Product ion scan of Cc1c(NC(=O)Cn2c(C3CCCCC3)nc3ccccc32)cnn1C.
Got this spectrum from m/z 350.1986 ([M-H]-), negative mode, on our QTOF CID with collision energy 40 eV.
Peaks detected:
strong (>30%): 197.1087 198.1161 199.1242
medium (5-30%): 131.0614 170.0848 196.0999 211.1243 213.1402 239.1201
weak (<5%): 157.0769 169.0768 209.1090 350.1992
Ion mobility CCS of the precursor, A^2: 193.0
